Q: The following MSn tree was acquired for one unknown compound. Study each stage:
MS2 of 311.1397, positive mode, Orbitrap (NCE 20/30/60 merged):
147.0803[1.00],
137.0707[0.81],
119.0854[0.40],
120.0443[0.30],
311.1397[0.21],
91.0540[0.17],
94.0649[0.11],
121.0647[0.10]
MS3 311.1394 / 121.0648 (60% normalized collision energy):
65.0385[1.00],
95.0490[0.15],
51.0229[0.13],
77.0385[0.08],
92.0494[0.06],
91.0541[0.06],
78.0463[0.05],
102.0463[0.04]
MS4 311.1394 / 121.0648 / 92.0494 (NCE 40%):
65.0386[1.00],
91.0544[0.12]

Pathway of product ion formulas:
C18H19N2O3+, minus C10H10N2O2 gives C8H9O+
1. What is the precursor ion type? [M+H]+
2. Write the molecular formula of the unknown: C18H18N2O3
3. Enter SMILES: c1(NC(=O)C2CCc3cc(C)ccc3O2)ccc(C(N)=O)cc1
4. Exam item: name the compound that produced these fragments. N-(4-carbamoylphenyl)-6-methyl-3,4-dihydro-2H-1-benzopyran-2-carboxamide
